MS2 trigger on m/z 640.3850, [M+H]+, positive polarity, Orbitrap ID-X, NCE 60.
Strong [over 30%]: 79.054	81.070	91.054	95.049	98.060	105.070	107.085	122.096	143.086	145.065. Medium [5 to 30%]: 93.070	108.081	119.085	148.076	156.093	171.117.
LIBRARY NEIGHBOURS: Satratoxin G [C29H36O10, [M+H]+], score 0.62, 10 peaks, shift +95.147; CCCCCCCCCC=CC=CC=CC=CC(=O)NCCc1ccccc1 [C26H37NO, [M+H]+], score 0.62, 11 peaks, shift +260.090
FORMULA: C37H53NO8
CLASS: Macrolides and analogues / Milbemycins
SMILES: CON=C1CC2(CC3CC(CC=C(C)CC(C)C=CC=C4COC5C(O)C(C)=CC(C(=O)O3)C45O)O2)OC(C(C)=CC(C)C)C1C
NAME: Moxidectin
